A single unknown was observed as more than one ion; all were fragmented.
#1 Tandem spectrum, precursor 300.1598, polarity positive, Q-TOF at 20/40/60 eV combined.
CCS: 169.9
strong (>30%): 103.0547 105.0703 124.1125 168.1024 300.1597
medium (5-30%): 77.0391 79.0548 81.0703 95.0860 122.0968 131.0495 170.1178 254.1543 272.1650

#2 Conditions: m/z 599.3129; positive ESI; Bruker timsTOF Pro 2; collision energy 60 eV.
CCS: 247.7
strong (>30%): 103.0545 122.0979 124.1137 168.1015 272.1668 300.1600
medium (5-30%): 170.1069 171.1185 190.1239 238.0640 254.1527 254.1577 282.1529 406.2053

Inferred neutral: 299.1525 from 300.1598 as [M+H]+; 299.1528 from 599.3129 as [2M+H]+
{"formula": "C18H21NO3", "fragments": "from the [M+H]+ precursor, 254.1543 C17H20NO+, 168.1024 C9H14NO2+, 124.1125 C8H14N+, 105.0703 C8H9+, 103.0547 C8H7+", "smiles": "O=C(O)C1CC2CCCCC2N1C(=O)C1Cc2ccccc21"}
